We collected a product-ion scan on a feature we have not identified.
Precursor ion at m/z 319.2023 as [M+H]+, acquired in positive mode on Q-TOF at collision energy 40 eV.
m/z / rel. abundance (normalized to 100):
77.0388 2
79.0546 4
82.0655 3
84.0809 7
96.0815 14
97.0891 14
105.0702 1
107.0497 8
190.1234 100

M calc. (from [M+H]+): 319.2023 - 1.0073 = 318.1950 Da
Elemental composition C18H26N2O3 (+2.1 ppm, RDBE 7), picked from 17 formulas within 10 ppm.
What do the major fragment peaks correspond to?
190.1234 C12H16NO+, loss of C6H11NO2
107.0497 C7H7O+, loss of C11H20N2O2
97.0891 C6H11N+, loss of C12H16NO3
96.0815 C6H10N+, loss of C12H17NO3
84.0809 C5H10N+, loss of C13H17NO3
Annotation: O=C(CN1CCCC1COc1ccccc1)NCC1CCCO1, C18H26N2O3
Remember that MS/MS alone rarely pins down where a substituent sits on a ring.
